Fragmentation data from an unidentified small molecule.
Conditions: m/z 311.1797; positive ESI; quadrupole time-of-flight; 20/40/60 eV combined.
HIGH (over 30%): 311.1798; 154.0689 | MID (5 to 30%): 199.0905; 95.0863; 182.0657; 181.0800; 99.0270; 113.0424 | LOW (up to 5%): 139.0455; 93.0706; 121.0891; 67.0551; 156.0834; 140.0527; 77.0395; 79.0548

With [M+H]+ as the ion type, we get M = 311.1797 - 1.0073 = 310.1724.
Entry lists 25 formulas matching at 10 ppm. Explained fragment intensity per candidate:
C9H26N8S2 +0.8 ppm, 17%
C16H26N2O2S +3.0 ppm, 77%
C15H28ClFO3 +4.3 ppm, 19%
C9H23FN8OS +8.0 ppm, 68%
C11H24F2N6S -8.7 ppm, 58%
Preferred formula C16H26N2O2S -- +3.0 ppm, RDBE 5, strongest fragment support.
Going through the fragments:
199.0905 C9H15N2OS+, loss of C7H12O
182.0657 C9H12NOS+, loss of C7H15NO
181.0800 C9H13N2S+, loss of C7H14O2
154.0689 C8H12NS+, loss of C8H15NO2
95.0863 C7H11+, loss of C9H16N2O2S
Our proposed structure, Cc1sc(CC(=O)NC2CCC(CO)CC2)nc1C(C)C, matches the formula C16H26N2O2S.
